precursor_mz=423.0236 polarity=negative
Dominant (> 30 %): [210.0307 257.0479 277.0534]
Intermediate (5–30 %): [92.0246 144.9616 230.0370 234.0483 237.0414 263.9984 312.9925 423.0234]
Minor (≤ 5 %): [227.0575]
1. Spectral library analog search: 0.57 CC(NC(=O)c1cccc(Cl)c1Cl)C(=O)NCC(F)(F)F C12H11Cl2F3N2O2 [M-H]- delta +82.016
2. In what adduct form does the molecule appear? [M-H]-
3. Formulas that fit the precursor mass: C18H12Cl2F2N4O2 (+0.8 ppm), C13H17ClF4N2O3S2 (+0.8 ppm), C18H15Cl2FN4OS (-4.5 ppm), C11H16ClF6O6P (+7.4 ppm); 330 CHNOPSFCl formulas within 10 ppm
4. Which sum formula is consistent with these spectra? C18H12Cl2F2N4O2
5. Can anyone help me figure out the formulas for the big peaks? 257.0479 C12H6FN4O2-; 210.0307 C11H4N3O2-; 92.0246 C4H2N3-
6. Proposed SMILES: O=C(Nc1cnn(C(F)F)c1)c1ccc(NC(=O)c2cc(Cl)cc(Cl)c2)cc1
7. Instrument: Bruker timsTOF Pro 2
8. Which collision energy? 40 eV
9. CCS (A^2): 215.4
